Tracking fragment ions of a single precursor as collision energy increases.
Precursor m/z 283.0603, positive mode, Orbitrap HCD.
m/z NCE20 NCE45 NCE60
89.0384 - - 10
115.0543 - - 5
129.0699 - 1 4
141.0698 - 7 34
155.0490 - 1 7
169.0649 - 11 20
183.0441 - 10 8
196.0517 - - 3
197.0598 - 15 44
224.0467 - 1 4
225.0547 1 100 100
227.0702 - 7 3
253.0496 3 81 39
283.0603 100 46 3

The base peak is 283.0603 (C16H11O5+) when the collision energy is low and 225.0547 (C14H9O3+) when it is high.
1. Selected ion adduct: [M+H]+
2. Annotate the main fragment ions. 253.0496 C15H9O4+; 225.0547 C14H9O3+; 89.0384 C7H5+
3. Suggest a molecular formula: C16H10O5
4. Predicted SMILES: O=c1c(-c2ccc3c(c2)OCO3)coc2cc(O)ccc12
5. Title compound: Pseudobaptigenin
